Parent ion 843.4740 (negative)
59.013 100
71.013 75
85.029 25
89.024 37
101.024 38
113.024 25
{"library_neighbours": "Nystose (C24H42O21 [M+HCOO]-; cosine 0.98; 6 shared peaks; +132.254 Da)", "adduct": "[M+HCOO]-", "formula": "C42H70O14", "precursor_ion": "C43H71O16-", "diagnostic_ions": "113.024 = hexuronic-acid or hexose ring fragment, 59.013 = acetate or sugar cross-ring ion", "class": "Steroids and steroid derivatives / Steroidal glycosides", "smiles": "CC(=CCCC(CO)C1CCC2(C)C3CCC4C(C)(C)C(OC5OC(CO)C(O)C(O)C5O)CC(O)C45CC35CCC12C)COC1OC(CO)C(O)C(O)C1O", "instrument": "Orbitrap ID-X", "collision_energy": "NCE 15/20/60 merged"}
